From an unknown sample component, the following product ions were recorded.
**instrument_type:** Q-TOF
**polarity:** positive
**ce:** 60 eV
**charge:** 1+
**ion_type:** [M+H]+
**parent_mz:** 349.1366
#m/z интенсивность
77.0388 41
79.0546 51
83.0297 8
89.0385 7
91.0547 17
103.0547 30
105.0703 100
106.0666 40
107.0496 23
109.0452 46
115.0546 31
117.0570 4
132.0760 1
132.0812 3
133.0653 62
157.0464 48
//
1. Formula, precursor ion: C18H19F2N2O3+
2. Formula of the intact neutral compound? C18H18F2N2O3
3. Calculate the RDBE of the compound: 10
4. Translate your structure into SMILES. O=C(NCc1cccc(OC(F)F)c1)NC1c2ccccc2CC1O
5. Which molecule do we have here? 1-{[3-(difluoromethoxy)phenyl]methyl}-3-[(1S,2R)-2-hydroxy-2,3-dihydro-1H-inden-1-yl]urea
